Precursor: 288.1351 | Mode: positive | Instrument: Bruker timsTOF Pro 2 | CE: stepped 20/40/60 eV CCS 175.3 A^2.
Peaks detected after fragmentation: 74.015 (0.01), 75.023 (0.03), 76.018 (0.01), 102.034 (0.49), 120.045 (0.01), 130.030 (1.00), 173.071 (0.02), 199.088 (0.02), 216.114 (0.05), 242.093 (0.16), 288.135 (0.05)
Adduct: [M+H]+
Candidate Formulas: C12H18FN3O4 (-1.1 ppm), C12H24ClF2NS (-2.7 ppm), C15H17N3O3 (+2.9 ppm), C12H21ClF3NO (+5.0 ppm), C10H23FNO5P (-6.8 ppm); 28 CHNOPSFCl formulas within 10 ppm
Formula: C15H17N3O3
Neutral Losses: C2H6O (ethanol) to 242.093
Rdbe: 9
Groups: amide, nitrile, carbamate, benzene ring, piperazine
Smiles: N1(C(=O)c2cccc(C#N)c2)CCN(C(=O)OCC)CC1
